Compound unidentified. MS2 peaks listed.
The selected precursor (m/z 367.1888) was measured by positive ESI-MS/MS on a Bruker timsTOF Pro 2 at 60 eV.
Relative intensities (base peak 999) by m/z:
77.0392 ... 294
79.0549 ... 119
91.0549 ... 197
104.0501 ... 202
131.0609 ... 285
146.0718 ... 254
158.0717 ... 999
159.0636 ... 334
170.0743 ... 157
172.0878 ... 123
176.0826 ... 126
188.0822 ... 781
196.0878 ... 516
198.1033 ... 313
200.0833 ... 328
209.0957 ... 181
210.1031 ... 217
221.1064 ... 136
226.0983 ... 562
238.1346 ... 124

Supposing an [M+H]+ ion, M works out to 367.1888 - 1.0073 = 366.1815 Da.
Note: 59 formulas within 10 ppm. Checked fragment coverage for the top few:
C18H26F4O3 -0.8 ppm, 86%
C21H25F3O2 +2.3 ppm, 87%
C19H22N6O2 +3.0 ppm, 100%
C21H25F3O2 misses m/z 131.0609; C19H22N6O2 gets it as C8H7N2+.
C19H22N6O2 was retained as the molecular formula: +3.0 ppm, RDBE 12, best fragment agreement.
Explained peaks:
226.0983 C13H12N3O+, loss of C6H11N3O
200.0833 C11H10N3O+, loss of C8H13N3O
198.1033 C12H12N3+, loss of C7H11N3O2
196.0878 C12H10N3+, loss of C7H13N3O2
188.0822 C10H10N3O+, loss of C9H13N3O
158.0717 C9H8N3+, loss of C10H15N3O2
77.0392 C6H5+, loss of C13H18N6O2
Pieces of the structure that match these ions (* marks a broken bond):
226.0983 *C1CCN(c2nc3c(cc2C#N)CCOC3)C1*
200.0833 *CCN(*)c1nc2c(cc1C#N)CCOC2
188.0822 *CN(*)c1nc2c(cc1C#N)CCOC2
Taken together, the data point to Cn1c(C2C(C3CC3)CCN2c2nc3c(cc2C#N)CCOC3)n[nH]c1=O (C19H22N6O2).
